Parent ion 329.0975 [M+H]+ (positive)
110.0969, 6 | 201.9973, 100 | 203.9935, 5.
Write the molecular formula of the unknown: C14H17FN2O4S
Which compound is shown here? 4-fluoro-3-{7-oxa-1-azaspiro[4.4]nonane-1-carbonyl}benzene-1-sulfonamide
Resolved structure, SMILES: c1(S(N)(=O)=O)ccc(F)c(C(=O)N2CCCC23CCOC3)c1
Instrument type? Bruker timsTOF Pro 2
Energy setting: 40 eV
Collision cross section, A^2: 174.1
